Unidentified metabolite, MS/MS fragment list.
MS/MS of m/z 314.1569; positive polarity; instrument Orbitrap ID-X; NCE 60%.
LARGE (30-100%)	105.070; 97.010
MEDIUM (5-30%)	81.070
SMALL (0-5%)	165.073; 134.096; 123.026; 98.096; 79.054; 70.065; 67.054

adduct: [M+H]+
fragments: 105.070 C8H9+, 97.010 C5H5S+, 81.070 C6H9+
formula: C19H23NOS
groups: amide; benzene ring; thiophene
smiles: Cc1cccc(CC(=O)NCC2(c3ccsc3)CCCC2)c1
